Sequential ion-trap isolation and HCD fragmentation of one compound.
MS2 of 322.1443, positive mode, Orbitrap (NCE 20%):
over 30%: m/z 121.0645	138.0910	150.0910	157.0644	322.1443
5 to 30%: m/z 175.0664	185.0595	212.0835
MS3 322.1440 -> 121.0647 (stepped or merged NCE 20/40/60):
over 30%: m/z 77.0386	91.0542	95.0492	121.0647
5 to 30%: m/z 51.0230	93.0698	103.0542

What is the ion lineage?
C20H20NO3+ -(C12H11NO2)-> C8H9O+
Ion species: [M+H]+
Top-ranked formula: C20H19NO3
SMILES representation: O=C(COc1ccc2ccccc2c1)NCCc1cccc(O)c1
